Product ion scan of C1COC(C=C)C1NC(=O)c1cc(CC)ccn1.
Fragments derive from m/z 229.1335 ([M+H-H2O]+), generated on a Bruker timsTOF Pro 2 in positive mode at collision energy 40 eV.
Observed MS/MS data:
high (>30%): m/z 106.066 [C7H8N+]
mid (5-30%): m/z 77.039 [C6H5+] 79.054 [C6H7+] 198.119
low (<5%): m/z 108.081 [C7H10N+]
